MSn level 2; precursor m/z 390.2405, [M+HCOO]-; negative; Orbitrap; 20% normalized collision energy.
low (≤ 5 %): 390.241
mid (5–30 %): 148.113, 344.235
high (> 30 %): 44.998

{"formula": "C20H31N3O2", "precursor_ion": "C21H32N3O4-", "fragments": "344.235 C20H30N3O2-; 148.113 C10H14N-", "smiles": "CC(C)(C)c1ccc(NC(=O)NCC2(N3CCOCC3)CCC2)cc1"}
